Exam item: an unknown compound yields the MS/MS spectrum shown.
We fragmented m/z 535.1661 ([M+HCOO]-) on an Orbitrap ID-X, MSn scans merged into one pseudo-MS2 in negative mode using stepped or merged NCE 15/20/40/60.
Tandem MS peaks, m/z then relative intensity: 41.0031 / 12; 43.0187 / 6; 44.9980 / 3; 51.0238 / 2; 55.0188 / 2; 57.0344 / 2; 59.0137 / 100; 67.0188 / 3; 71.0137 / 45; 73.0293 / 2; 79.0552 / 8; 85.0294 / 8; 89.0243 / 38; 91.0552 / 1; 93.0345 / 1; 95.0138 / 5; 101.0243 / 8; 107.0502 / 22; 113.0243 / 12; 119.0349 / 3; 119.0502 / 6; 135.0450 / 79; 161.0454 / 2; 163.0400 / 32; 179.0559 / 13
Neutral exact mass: 490.1686. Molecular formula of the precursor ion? C22H31O15-. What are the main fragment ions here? 179.0559 C6H11O6-, 163.0400 C9H7O3-, 135.0450 C8H7O2-, 107.0502 C7H7O-, 89.0243 C3H5O3-, 71.0137 C3H3O2-, 59.0137 C2H3O2-, 41.0031 C2HO-. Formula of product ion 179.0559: C6H11O6-. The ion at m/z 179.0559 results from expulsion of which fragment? C16H20O9. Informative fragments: 113.0243 = hexuronic-acid or hexose ring fragment; 59.0137 = acetate or sugar cross-ring ion. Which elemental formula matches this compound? C21H30O13. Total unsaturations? 7. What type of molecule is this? Terpene glycosides. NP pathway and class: Terpenoids; Monoterpenoids; Iridoids monoterpenoids. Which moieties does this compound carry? ketone, alcohol, glycoside. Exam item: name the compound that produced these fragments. Teucardoside. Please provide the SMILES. CC1=CC(=O)C2(OC3OC(C)C(O)C(O)C3O)C=COC(OC3OC(CO)C(O)C(O)C3O)C12. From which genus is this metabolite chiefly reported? Teucrium.
